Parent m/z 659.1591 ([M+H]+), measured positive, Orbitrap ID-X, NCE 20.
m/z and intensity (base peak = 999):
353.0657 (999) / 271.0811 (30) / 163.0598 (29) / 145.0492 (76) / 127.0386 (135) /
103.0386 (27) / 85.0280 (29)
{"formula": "C31H30O16", "name": "HY-N8128", "smiles": "O(c1ccc2ccc(=O)oc2c1)c1cc2cc(OC)c(OC3OC(COC(=O)CC(C)(O)CC(=O)O)C(O)C(O)C3O)cc2oc1=O"}
